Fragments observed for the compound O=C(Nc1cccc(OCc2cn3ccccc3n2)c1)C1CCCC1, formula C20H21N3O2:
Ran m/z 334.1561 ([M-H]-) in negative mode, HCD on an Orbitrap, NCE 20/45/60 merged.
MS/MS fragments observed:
134.0247 100
334.1562 63
203.0948 21
238.0992 7
41.9981 3
107.0376 2
